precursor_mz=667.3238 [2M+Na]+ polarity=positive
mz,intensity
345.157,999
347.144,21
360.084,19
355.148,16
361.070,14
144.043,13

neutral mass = 322.1681
formula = C20H22N2O2
smiles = O=C(Nc1ccccc1)c1ccc(CNC(=O)C2CCCC2)cc1
instrument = Bruker timsTOF Pro 2
collision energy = 40 eV
ccs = 256.7
